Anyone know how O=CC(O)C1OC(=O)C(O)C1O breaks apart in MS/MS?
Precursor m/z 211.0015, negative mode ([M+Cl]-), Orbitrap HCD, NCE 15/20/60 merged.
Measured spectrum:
mass/charge  I(rel)
55.019       5
57.034       6
59.013       5
85.029       17
95.013       6
113.024      100
175.024      18
211.001      16
